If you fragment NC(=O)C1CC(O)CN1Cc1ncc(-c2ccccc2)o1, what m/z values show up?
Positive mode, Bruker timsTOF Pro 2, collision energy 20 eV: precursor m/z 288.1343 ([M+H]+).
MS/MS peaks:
158.061 100
243.113 31
288.135 16
103.055 10
143.083 9
